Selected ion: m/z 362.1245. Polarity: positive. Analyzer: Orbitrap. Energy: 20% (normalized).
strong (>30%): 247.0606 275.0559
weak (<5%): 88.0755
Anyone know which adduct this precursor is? [M+H]+. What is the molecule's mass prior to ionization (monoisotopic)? 361.1162. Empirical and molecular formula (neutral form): C18H19NO7. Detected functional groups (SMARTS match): amide, aldehyde, phenol, methoxy, benzene ring, morpholine. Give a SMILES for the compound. COc1cc2c(C)c(CC(=O)N3CCOCC3)c(=O)oc2c(C=O)c1O. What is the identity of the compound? 7-Hydroxy-6-methoxy-4-methyl-3-(2-morpholino-2-oxoethyl)-2-oxo-2H-chromene-8-carbaldehyde.
